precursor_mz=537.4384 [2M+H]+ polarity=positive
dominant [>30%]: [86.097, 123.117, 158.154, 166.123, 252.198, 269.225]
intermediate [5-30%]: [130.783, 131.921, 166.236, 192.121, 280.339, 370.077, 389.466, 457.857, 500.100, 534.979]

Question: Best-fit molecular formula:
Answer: C15H28N2O2
Question: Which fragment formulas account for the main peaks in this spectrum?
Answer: 166.123 C10H16NO+, 158.154 C9H20NO+, 86.097 C5H12N+
Question: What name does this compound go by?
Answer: 1-{[(2S,3R)-2-tert-butyloxolan-3-yl]methyl}-3-[(2-methylcyclopropyl)methyl]urea
Question: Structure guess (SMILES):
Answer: C1C(C)C1CNC(=O)NCC1CCOC1C(C)(C)C
Question: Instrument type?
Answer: Bruker timsTOF Pro 2
Question: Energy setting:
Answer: 60 eV
Question: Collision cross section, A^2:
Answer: 241.9
